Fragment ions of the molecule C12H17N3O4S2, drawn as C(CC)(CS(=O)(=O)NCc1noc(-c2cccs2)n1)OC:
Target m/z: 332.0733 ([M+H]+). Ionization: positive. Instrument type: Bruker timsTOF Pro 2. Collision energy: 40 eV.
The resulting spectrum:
78.986 16 CH3O2S+
84.082 6
96.996 58
110.006 3
110.991 100
119.017 8 C4H7O2S+
148.043 7 C5H10NO2S+
165.012 4 C7H5N2OS+
181.985 5
182.039 4 C7H8N3OS+
227.990 4 C7H6N3O2S2+
CCS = 172.5
